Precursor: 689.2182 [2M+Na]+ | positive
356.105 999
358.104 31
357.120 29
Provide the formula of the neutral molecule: C16H19N3O3S
Assign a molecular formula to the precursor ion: C32H38N6NaO6S2+
How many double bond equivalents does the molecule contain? 9
Instrument: Bruker timsTOF Pro 2
Which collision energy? 20 eV
CCS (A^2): 257.4
